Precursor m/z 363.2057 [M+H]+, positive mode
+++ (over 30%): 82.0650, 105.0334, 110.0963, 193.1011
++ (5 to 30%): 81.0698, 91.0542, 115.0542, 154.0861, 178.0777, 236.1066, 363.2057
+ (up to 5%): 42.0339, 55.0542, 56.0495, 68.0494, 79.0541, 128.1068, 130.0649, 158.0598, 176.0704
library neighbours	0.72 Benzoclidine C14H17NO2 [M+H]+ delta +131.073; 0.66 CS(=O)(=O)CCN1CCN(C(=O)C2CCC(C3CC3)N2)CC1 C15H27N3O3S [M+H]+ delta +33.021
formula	C23H26N2O2
fragments	236.1066 C16H14NO+, 193.1011 C15H13+, 115.0542 C9H7+, 110.0963 C7H12N+, 82.0650 C5H8N+
class	Tetrahydroisoquinolines / 1-phenyltetrahydroisoquinolines
smiles	O=C(OC1CN2CCC1CC2)N1CCc2ccccc2C1c1ccccc1
name	Solifenacin
instrument	Orbitrap ID-X
collision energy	NCE 45
